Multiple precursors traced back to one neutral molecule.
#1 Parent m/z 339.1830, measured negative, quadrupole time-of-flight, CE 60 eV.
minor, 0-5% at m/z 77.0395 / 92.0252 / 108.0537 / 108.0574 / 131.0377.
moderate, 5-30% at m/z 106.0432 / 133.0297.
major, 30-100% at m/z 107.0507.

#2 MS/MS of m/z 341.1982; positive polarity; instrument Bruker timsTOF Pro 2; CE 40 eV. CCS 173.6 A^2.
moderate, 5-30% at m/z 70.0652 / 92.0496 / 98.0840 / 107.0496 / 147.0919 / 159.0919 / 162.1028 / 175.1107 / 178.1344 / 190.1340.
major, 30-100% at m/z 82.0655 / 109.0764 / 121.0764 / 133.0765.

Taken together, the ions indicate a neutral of 340.1903 from 339.1830 as [M-H]-; 340.1909 from 341.1982 as [M+H]+.
Formula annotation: C19H24N4O2
Main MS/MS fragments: from the [M+H]+ precursor, 190.1340 C11H16N3+; 133.0765 C8H9N2+; 121.0764 C7H9N2+; 109.0764 C6H9N2+; 82.0655 C5H8N+
Assigned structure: CN1CCN(c2ncccc2CNC(=O)Cc2ccccc2O)CC1
